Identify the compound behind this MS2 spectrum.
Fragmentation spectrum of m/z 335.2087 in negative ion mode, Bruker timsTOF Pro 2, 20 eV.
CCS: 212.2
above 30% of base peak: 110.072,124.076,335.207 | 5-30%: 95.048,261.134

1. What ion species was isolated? [M-H]-
2. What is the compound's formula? C17H28N4O3
3. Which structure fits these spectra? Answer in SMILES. Cc1cc(NC(=O)N2CC(C(=O)OC(C)(C)C)CCC2C)n(C)n1
